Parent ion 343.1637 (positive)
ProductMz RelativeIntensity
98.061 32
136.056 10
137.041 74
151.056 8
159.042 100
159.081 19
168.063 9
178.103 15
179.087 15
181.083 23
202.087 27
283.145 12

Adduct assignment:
[M+H]+
Which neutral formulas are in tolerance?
C14H31ClN2OS2 (-0.6 ppm), C17H21F3N2O2 (+2.7 ppm), C13H28Cl2N4O2 (-7.3 ppm); 57 CHNOPSFCl formulas within 10 ppm
Empirical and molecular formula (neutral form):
C17H21F3N2O2
Which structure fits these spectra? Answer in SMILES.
CC(C)(CNC(=O)C1CCC(=O)NC1)c1cccc(C(F)(F)F)c1
Instrument:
Bruker timsTOF Pro 2
Which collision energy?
40 eV
Collision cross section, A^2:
171.6
